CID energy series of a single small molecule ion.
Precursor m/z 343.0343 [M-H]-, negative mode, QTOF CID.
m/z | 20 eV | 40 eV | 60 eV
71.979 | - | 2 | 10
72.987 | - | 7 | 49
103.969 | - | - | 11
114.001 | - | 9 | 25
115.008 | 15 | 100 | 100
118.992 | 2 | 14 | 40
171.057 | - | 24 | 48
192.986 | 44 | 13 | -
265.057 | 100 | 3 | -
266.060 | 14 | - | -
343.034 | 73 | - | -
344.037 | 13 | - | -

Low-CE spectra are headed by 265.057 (C11H10FN4OS-); high-CE spectra are headed by 115.008 (C2H3N4S-).
formula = C12H13FN4O3S2
smiles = CC(C(=O)Nc1nnc(NS(C)(=O)=O)s1)c1ccccc1F
